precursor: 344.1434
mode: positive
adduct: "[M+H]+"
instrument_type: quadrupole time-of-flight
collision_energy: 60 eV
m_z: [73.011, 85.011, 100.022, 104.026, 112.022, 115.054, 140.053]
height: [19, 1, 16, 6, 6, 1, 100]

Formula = C18H21N3O2S
Smiles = C(=O)(NC1CC1)c1ccc(C(=O)NC(C)(C)c2ncc(C)s2)cc1
